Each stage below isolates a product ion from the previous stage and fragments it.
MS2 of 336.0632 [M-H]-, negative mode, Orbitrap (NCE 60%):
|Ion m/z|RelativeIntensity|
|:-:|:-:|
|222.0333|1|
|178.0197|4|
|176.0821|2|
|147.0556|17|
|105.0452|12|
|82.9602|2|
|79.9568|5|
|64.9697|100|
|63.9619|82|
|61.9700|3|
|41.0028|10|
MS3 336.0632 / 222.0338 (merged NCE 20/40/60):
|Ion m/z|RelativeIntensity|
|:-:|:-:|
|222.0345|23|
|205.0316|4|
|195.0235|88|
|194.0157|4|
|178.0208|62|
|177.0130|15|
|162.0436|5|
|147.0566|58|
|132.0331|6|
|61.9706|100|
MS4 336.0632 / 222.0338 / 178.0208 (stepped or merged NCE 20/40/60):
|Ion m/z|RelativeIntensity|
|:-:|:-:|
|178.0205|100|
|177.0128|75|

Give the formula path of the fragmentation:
C12H13F3N3O3S-, minus C3H5F3O gives C9H8N3O2S-, minus CH2NO gives C8H6N2OS-
1. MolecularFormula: C12H14F3N3O3S
2. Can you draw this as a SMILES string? Cn1nccc1-c1ccc(CNS(=O)(=O)CCC(F)(F)F)o1
